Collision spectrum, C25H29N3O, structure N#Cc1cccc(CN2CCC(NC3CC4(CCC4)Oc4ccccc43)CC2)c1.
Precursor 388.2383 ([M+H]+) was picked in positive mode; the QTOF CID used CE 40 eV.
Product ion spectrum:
abundant (> 30 %)	173.0981 [C12H13O+]	131.0499 [C9H7O+]	116.0500 [C8H6N+]	145.0772 [C9H9N2+]	388.2388 [C25H30N3O+]	107.0500 [C7H7O+]
less abundant (5–30 %)	70.0667 [C4H8N+]	145.0994	129.0716 [C10H9+]	121.0628	91.0555 [C7H7+]
low abundance (≤ 5 %)	148.0778 [C9H10NO+]
CCS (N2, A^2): 203.7
